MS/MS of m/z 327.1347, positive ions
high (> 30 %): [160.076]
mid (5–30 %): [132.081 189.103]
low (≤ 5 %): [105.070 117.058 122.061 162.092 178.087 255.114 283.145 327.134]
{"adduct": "[M+H]+", "formula": "C18H18N2O4", "fragments": "189.103 C11H13N2O+, 162.092 C10H12NO+, 160.076 C10H10NO+, 132.081 C9H10N+, 117.058 C8H7N+", "smiles": "Cc1nc(C2CC2)ccc1C(=O)N1CCc2occc2C1C(=O)O", "instrument": "Bruker timsTOF Pro 2", "collision_energy": "40 eV", "ccs": "177.7"}
